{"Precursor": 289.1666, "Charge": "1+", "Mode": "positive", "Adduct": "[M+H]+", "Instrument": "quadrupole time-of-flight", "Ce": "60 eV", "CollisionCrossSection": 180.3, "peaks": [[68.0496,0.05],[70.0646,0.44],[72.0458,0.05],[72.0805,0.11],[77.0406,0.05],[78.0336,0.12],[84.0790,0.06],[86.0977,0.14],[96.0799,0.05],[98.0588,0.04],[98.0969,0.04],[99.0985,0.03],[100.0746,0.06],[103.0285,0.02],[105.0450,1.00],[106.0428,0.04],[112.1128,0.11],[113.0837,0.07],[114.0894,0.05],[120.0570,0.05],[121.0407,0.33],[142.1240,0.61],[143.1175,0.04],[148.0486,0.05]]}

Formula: C15H20N4O2
Smiles: CCC1CN(C(C)c2nc(-c3ccncc3)no2)CCO1
